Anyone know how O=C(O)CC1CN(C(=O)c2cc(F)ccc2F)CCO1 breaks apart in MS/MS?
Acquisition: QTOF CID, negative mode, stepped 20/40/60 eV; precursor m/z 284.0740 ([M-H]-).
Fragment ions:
strong (>30%): 93.0137 [C6H2F-] 113.0206 [C6H3F2-] 157.0107
medium (5-30%): 111.0243 176.0511 190.0675 [C11H9FNO-] 202.0673 [C12H9FNO-] 220.0779 [C12H11FNO2-] 284.0757 [C13H12F2NO4-]
weak (<5%): 73.0087 [C6H-] 95.0301 [C6H4F-] 110.0178
Collision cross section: 169.0
